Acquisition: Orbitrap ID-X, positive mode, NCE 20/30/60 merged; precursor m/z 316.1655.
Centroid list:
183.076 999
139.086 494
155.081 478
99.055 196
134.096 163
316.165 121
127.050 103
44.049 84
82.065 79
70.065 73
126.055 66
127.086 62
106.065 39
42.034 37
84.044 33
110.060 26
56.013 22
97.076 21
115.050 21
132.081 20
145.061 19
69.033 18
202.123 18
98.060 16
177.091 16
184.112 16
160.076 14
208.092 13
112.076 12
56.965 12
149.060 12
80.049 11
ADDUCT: [M+H]+
FORMULA: C17H21N3O3
GROUPS: amide; imide; urea; benzene ring
SMILES: CC1Cc2ccccc2N1C(=O)CCCN1C(=O)CN(C)C1=O
